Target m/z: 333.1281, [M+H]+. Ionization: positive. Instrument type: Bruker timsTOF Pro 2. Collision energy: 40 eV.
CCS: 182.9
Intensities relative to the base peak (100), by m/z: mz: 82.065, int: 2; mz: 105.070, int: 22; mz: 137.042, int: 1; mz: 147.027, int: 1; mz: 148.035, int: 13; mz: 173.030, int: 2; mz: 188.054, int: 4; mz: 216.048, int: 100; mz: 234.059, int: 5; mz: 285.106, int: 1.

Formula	C17H20N2O3S
Groups	amide; alcohol; benzene ring; pyrrolidine; thiazole
Smiles	Cc1ccc(Cc2nc(C(=O)N3CCC(O)(CO)C3)cs2)cc1
